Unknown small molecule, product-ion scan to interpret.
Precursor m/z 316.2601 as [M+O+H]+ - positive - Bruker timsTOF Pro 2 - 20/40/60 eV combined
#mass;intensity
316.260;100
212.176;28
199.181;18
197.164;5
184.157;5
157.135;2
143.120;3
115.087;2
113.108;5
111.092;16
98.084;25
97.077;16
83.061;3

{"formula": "C16H33N3O2", "smiles": "CCC(C)NC(=O)CN1CCN(CC(O)C(C)(C)C)CC1", "name": "N-(butan-2-yl)-2-[4-(2-hydroxy-3,3-dimethylbutyl)piperazin-1-yl]acetamide"}
